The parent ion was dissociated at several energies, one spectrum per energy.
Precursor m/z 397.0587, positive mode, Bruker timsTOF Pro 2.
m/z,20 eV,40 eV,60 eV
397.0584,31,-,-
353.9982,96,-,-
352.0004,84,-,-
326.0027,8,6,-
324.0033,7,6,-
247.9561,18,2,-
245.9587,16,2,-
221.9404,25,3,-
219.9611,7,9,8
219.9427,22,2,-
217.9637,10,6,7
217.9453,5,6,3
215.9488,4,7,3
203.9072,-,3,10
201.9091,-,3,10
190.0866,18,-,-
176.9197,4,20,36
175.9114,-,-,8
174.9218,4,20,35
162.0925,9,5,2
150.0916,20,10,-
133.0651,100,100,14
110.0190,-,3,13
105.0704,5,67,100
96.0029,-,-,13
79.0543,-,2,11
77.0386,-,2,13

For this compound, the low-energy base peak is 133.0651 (C9H9O+) and the high-energy base peak is 105.0704 (C8H9+).
Note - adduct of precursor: [M+H]+. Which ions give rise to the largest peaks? 352.0004 C15H15BrNO2S+; 245.9587 C8H9BrNOS+; 219.9427 C6H7BrNOS+; 190.0866 C11H12NO2+; 174.9218 C5H4BrS+; 150.0916 C9H12NO+; 133.0651 C9H9O+; 105.0704 C8H9+. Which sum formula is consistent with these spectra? C17H21BrN2O2S. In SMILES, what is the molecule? Cc1ccc(OCCNC(=O)C(c2cc(Br)cs2)N(C)C)cc1. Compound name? 2-(4-bromothiophen-2-yl)-2-(dimethylamino)-N-[2-(4-methylphenoxy)ethyl]acetamide.
